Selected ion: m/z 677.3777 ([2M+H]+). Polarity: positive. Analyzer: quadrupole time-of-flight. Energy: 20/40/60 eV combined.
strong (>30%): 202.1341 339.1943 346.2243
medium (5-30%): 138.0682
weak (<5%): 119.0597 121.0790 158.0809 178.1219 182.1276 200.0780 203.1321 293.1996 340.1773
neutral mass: 338.1855
formula: C18H22N6O
precursor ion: C36H45N12O2+
fragments: 339.1943 C18H23N6O+, 202.1341 C12H16N3+, 138.0682 C6H8N3O+
rdbe: 11
smiles: Cc1n[nH]c(C)c1NC(=O)N1CCC(c2c[nH]c3ncccc23)CC1
